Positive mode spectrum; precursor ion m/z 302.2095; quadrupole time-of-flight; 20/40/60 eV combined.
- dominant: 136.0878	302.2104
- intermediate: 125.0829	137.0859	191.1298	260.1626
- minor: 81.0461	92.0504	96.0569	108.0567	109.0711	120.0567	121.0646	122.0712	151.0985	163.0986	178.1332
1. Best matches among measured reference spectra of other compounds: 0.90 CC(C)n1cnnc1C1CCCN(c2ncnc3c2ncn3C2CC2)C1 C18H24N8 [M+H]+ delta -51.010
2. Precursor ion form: [M+H]+
3. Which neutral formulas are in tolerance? C17H26F3N (+1.6 ppm), C14H27F4NO (-2.2 ppm), C15H23N7 (+2.4 ppm), C9H25F2N7O2 (-5.2 ppm); 9 CHNOPSFCl formulas within 10 ppm
4. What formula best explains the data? C15H23N7
5. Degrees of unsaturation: 8
6. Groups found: piperidine, pyrimidine
7. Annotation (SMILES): CNc1cc(N2CCCC(c3nncn3C(C)C)C2)ncn1
